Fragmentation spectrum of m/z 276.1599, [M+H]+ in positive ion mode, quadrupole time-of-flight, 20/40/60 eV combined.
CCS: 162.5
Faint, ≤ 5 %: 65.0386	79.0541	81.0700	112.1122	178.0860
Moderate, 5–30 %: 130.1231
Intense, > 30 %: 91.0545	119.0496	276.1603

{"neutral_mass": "275.1521", "precursor_ion": "C16H22NO3+", "fragments": "130.1231 C7H16NO+, 119.0496 C8H7O+, 91.0545 C7H7+", "diagnostic_ions": "91.0545 = benzyl/tropylium", "formula": "C16H21NO3", "rdbe": "7", "groups": "amide; benzene ring", "name": "N-methyl-N-[(oxan-3-yl)methyl]-2,3-dihydro-1-benzofuran-3-carboxamide", "smiles": "CN(CC1CCCOC1)C(=O)C1COc2ccccc21"}
